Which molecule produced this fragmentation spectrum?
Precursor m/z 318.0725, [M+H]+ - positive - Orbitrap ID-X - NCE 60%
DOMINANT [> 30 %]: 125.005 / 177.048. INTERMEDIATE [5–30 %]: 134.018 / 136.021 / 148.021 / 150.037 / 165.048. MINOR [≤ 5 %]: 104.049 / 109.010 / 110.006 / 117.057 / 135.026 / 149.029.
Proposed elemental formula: C15H15N3OS2. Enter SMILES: Cc1csc(C(=O)NCc2cc(-c3cccs3)nn2C)c1.
